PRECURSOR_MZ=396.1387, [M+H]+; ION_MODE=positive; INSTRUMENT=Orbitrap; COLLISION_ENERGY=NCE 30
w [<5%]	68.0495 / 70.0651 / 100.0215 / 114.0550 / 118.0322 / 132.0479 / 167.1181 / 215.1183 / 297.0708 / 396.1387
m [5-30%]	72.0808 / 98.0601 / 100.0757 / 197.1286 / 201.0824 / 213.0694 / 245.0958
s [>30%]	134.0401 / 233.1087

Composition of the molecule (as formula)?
C18H22FN3O4S
Please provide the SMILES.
COC1CC(C(=O)N2CCCC2)N(S(=O)(=O)Cc2cc(C#N)ccc2F)C1
Which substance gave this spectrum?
4-fluoro-3-({[(2S,4S)-4-methoxy-2-(pyrrolidine-1-carbonyl)pyrrolidin-1-yl]sulfonyl}methyl)benzonitrile
